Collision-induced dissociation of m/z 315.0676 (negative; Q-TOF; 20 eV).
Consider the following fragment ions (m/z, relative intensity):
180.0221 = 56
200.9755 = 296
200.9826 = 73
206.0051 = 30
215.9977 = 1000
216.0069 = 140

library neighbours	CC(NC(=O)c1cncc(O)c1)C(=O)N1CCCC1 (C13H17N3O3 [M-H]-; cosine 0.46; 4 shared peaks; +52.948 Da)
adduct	[M-H]-
candidate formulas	C14H18Cl2N2O2 (+1.1 ppm), C8H7F3N10O (-2.4 ppm), C10H11ClF2N8 (-4.6 ppm), C8H13ClN10S (+4.7 ppm), C17H16O4S (-6.5 ppm); 74 CHNOPSFCl formulas within 10 ppm
formula	C14H18Cl2N2O2
fragments	215.9977 C9H8Cl2NO-, 180.0221 C9H7ClNO-
smiles	CN(CC(=O)NC(C)(C)C)C(=O)c1ccc(Cl)c(Cl)c1
